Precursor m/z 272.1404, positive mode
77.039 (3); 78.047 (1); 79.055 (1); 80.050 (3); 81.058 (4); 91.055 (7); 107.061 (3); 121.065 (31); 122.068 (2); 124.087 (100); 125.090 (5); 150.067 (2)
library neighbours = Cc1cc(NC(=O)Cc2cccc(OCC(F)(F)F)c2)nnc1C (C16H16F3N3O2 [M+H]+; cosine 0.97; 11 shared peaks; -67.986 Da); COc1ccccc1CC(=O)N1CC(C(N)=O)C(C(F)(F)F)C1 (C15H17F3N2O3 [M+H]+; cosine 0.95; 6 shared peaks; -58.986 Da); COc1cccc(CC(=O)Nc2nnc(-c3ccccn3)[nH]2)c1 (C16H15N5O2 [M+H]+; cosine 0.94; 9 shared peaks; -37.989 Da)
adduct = [M+H]+
formula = C15H17N3O2
smiles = c1c(CC(=O)Nc2cc(C)c(C)nn2)cccc1OC
instrument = Bruker timsTOF Pro 2
collision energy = 40 eV
